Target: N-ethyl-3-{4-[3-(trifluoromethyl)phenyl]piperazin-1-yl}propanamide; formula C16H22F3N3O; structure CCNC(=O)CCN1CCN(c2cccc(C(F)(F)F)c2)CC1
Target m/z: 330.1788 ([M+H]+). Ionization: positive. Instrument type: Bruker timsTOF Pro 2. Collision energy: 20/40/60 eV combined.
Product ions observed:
70.065(14) "C4H8N+", 145.027(15) "C7H4F3+", 172.038(32) "C8H5F3N+", 200.069(42) "C10H9F3N+", 213.065(3) "C10H8F3N2+", 228.087(14) "C11H11F3N2+", 243.111(100) "C12H14F3N2+", 330.180(62) "C16H23F3N3O+"
Ion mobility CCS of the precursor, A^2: 181.7
